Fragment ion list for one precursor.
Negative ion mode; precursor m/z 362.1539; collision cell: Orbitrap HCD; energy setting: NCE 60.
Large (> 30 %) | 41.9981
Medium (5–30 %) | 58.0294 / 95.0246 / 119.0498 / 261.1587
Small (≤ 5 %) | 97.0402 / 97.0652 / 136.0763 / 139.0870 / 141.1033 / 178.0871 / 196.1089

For [M-H]- the neutral molecule weighs 362.1539 + 1.0073 = 363.1612.
34 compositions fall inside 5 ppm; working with C18H25N3O3S (-1.3 ppm; RDBE 8).
Product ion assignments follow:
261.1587 C15H21N2O2-, loss of C3H3NOS
119.0498 C8H7O-, loss of C10H17N3O2S
95.0246 C4H3N2O-, loss of C14H21NO2S
58.0294 C2H4NO-, loss of C16H20N2O2S
41.9981 CNO-, loss of C17H24N2O2S; cyanate
Best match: Biotinyl tyramide (C18H25N3O3S), SMILES O=C(CCCCC1SCC2NC(=O)NC21)NCCc1ccc(O)cc1
Class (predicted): Biotin and derivatives
